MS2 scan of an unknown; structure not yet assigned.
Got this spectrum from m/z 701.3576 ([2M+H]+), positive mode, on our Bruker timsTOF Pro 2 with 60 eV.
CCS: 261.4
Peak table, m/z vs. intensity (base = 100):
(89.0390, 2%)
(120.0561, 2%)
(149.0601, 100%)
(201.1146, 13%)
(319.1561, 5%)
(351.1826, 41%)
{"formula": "C20H22N4O2", "smiles": "COCc1ccc(C(=O)N2CCC(c3nnc4ccccn34)CC2)cc1", "name": "1-[4-(methoxymethyl)benzoyl]-4-{[1,2,4]triazolo[4,3-a]pyridin-3-yl}piperidine"}
